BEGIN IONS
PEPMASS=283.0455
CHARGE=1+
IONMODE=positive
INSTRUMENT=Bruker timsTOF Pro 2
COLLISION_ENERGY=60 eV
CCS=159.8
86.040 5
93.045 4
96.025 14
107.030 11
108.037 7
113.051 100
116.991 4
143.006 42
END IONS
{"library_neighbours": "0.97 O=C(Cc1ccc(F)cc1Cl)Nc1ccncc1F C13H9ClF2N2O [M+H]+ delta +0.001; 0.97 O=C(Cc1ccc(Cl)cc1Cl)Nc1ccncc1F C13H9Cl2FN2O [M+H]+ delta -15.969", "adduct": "[M+H]+", "neutral_mass": "282.0371", "candidate_formulas": "C11H14ClF2O2P (-2.0 ppm), C8H15ClN4OS2 (+2.3 ppm), C13H9ClF2N2O (+3.8 ppm), C10H13ClF2N2OS (-8.1 ppm); 48 CHNOPSFCl formulas within 10 ppm", "formula": "C13H9ClF2N2O", "smiles": "Clc1cccc(F)c1CC(=O)Nc1ccncc1F"}
